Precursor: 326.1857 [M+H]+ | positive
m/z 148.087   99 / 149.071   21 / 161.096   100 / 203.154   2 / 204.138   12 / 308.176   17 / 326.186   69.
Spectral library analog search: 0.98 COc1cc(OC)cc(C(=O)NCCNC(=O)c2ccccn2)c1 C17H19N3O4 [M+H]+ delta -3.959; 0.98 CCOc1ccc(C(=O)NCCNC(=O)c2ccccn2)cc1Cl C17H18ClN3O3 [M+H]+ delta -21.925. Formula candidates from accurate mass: C19H23N3O2 (-1.9 ppm), C12H28FN5S2 (+4.3 ppm), C13H28ClN3O4 (+4.9 ppm); 14 CHNOPSFCl formulas within 5 ppm. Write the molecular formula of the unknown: C19H23N3O2. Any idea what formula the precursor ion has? C19H24N3O2+. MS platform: Orbitrap ID-X. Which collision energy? 20% (normalized).
